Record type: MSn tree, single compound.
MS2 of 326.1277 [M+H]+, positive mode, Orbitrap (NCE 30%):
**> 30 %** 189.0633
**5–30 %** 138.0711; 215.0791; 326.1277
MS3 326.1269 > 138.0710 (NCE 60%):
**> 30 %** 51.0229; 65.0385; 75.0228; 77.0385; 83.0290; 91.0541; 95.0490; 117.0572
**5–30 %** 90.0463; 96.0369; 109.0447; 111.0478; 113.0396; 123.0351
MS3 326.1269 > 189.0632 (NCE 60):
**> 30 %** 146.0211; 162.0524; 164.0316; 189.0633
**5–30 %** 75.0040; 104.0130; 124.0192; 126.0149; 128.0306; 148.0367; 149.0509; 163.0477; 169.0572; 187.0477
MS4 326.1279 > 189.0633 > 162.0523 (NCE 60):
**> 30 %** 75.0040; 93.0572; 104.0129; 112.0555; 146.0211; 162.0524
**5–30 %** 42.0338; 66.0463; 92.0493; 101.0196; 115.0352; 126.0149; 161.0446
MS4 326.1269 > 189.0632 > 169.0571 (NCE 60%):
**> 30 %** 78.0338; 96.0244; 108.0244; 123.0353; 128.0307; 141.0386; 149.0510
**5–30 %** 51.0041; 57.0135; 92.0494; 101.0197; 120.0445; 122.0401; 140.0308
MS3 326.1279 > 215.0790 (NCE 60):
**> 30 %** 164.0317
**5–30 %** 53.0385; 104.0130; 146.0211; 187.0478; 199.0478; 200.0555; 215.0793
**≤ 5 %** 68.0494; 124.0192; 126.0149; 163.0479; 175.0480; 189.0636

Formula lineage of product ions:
C16H16F4N3+ -(C8H7F3N2)-> C8H9FN+
C16H16F4N3+ -(C8H8FN)-> C8H8F3N2+ -(CHN)-> C7H7F3N+
C16H16F4N3+ -(C8H8FN)-> C8H8F3N2+ -(FH)-> C8H7F2N2+
C16H16F4N3+ -(C6H6FN)-> C10H10F3N2+
Question: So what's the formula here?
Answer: C16H15F4N3
Question: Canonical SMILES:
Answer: Fc1ccccc1N1CCN(c2cc(C(F)(F)F)ccn2)CC1
